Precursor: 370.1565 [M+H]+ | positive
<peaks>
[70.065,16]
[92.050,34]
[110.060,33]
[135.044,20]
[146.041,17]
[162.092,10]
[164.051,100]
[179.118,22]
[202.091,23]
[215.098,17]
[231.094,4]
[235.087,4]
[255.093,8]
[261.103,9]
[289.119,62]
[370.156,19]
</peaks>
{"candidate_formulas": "C20H20FN3O3 (+1.0 ppm), C14H22F3N3O5 (-5.2 ppm), C12H21F2N5O6 (+8.8 ppm); 78 CHNOPSFCl formulas within 10 ppm", "formula": "C20H20FN3O3", "fragments": "202.091 C12H11FN2+; 179.118 C10H15N2O+; 164.051 C9H7FNO+; 110.060 C6H8NO+; 92.050 C6H6N+", "diagnostic_ions": "70.065 = pyrrolinium (proline/pyrrolidine immonium)", "smiles": "N1(C(=O)C2CC(=O)Nc3cc(F)ccc32)CCC(OCc2ccccn2)C1", "name": "7-fluoro-4-{3-[(pyridin-2-yl)methoxy]pyrrolidine-1-carbonyl}-1,2,3,4-tetrahydroquinolin-2-one", "instrument": "Bruker timsTOF Pro 2", "collision_energy": "40 eV", "ccs": "181.0"}
